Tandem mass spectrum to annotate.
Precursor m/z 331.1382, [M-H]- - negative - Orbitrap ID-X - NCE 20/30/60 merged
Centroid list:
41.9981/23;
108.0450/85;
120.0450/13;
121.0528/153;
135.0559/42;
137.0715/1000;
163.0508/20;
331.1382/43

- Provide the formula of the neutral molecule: C14H19F3N4O2
- Assigned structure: C1(NC(=O)NCc2cc(C)c[nH]c2=O)CCN(CC(F)(F)F)C1
